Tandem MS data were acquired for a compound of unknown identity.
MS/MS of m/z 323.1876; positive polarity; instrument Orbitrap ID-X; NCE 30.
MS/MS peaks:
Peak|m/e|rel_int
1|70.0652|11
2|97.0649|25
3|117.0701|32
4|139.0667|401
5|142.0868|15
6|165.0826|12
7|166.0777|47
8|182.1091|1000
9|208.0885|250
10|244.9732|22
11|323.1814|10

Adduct [M+H]+ -> M = 323.1876 - 1.0073 = 322.1803 Da
With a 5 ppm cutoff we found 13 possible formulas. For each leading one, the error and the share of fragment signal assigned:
C16H23FN4O2 -0.6 ppm, 99%
C17H27N2O2P -2.1 ppm, 99%
C9H20F2N10O +4.2 ppm, 93%
Same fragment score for C16H23FN4O2 and C17H27N2O2P; reported formula C16H23FN4O2 (error -0.6 ppm, RDBE 7).
Product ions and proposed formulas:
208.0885 C10H11FN3O+, loss of C6H13NO
182.1091 C9H13FN3+, loss of C7H11NO2
166.0777 C8H9FN3+, loss of C8H15NO2
139.0667 C7H8FN2+, loss of C9H16N2O2
In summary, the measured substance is C1CC(C)(CNC(=O)N2CCN(c3ncccc3F)CC2)CO1, of composition C16H23FN4O2.
